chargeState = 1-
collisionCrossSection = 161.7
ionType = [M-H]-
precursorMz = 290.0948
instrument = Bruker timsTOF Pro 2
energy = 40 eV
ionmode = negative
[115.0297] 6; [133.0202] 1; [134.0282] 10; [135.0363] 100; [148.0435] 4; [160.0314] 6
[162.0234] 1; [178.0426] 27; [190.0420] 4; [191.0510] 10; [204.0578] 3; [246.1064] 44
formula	C14H14FN3O3
groups	carboxylic acid, amide, benzene ring, piperidine, imidazole, aryl fluoride
smiles	O=C(O)C1CCCN(C(=O)c2cc(F)cc3[nH]cnc23)C1
name	1-(6-fluoro-1H-1,3-benzodiazole-4-carbonyl)piperidine-3-carboxylic acid
